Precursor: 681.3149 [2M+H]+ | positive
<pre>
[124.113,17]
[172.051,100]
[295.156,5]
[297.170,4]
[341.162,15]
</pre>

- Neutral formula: C18H20N4O3
- Propose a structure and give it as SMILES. O=C(O)C1CC2CCCCC2N1C(=O)c1ccc(-n2cncn2)cc1
- Which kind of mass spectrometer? Bruker timsTOF Pro 2
- CE: 60 eV
- Collision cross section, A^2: 260.4
